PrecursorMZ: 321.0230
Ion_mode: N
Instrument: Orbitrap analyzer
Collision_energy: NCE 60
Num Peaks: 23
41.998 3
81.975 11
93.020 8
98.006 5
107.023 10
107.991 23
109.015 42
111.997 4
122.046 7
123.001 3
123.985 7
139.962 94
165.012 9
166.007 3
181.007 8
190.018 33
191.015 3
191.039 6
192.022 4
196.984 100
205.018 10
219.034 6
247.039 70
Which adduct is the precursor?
[M-H]-
From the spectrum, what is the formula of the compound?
C11H10N6O2S2
Top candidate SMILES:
Cn1c(SCC(=O)Nc2ncn[nH]2)nc2ccsc2c1=O
